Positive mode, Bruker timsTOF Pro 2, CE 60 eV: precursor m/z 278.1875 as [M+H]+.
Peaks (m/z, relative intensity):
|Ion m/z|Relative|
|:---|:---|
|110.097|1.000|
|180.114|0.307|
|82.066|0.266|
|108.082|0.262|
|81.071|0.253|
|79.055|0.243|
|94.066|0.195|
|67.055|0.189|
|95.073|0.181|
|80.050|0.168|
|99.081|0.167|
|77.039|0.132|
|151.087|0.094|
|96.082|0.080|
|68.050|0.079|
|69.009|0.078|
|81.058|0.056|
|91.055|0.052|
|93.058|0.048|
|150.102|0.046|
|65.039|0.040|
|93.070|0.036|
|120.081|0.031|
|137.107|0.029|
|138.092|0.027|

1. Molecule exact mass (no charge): 277.1790
2. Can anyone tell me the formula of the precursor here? C15H24N3O2+
3. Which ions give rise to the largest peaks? 180.114 C9H14N3O+, 110.097 C7H12N+, 82.066 C5H8N+
4. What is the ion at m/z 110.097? C7H12N+
5. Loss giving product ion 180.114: C6H10O
6. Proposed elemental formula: C15H23N3O2
7. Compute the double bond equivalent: 6
8. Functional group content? methoxy, tertiary amine, piperidine, pyrrolidine
9. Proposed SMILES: COC1(c2noc(C34CCCN(CC3)C4)n2)CCCC1
10. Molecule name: 5-[3-(1-methoxycyclopentyl)-1,2,4-oxadiazol-5-yl]-1-azabicyclo[3.2.1]octane
